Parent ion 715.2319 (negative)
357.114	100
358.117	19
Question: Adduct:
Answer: [2M-H]-
Question: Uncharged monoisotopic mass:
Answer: 358.1199
Question: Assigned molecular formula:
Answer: C15H22N2O6S
Question: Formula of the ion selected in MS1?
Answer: C30H43N4O12S2-
Question: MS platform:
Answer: Bruker timsTOF Pro 2
Question: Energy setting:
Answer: 20 eV
Question: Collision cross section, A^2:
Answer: 257.4
